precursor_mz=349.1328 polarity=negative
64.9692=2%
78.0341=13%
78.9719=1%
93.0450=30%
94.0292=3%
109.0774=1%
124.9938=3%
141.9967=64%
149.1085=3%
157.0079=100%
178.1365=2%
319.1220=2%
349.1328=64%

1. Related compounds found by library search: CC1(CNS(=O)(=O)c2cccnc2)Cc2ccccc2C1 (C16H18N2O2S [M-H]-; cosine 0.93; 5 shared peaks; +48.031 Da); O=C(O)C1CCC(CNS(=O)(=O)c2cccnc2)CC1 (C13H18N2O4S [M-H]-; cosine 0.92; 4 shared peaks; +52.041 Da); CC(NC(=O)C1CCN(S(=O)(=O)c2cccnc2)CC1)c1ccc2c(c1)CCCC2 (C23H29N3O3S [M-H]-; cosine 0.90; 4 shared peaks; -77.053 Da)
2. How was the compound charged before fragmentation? [M-H]-
3. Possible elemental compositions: C16H19FN4O4 (+3.0 ppm), C16H22N4O3S (-3.4 ppm), C14H16F2N8O (-4.1 ppm), C17H20F2N4S (+6.9 ppm); 72 CHNOPSFCl formulas within 10 ppm
4. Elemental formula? C16H22N4O3S
5. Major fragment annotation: 157.0079 C5H5N2O2S-; 141.9967 C5H4NO2S-; 93.0450 C5H5N2-; 78.0341 C5H4N-
6. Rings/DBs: 8
7. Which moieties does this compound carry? sulfonamide, pyridine, pyrazole
8. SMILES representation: Cc1nn(C)c(C)c1C1OCCC1CNS(=O)(=O)c1cccnc1
9. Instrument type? Bruker timsTOF Pro 2
10. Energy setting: 40 eV
11. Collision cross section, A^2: 194.7
